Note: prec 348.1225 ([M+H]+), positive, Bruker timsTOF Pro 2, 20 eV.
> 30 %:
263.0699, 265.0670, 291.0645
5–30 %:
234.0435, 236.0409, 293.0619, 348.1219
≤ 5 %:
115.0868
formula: C16H18ClN5O2
smiles: CCN1CN(C(=O)Nc2cc(C)n(-c3cccc(Cl)c3)n2)CC1=O
